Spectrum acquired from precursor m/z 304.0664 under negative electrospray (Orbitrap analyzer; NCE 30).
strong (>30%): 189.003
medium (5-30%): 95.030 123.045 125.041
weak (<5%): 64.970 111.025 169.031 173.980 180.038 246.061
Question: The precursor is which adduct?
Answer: [M-H]-
Question: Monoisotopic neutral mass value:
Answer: 305.0733
Question: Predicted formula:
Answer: C12H16FNO5S
Question: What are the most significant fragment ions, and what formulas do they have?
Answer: 246.061 C10H13FNO3S-; 189.003 C7H6FO3S-; 125.041 C7H6FO-; 111.025 C6H4FO-; 95.030 C6H4F-; 64.970 HO2S-
Question: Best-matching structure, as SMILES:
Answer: CCCN(CC(=O)O)S(=O)(=O)c1ccc(OC)c(F)c1
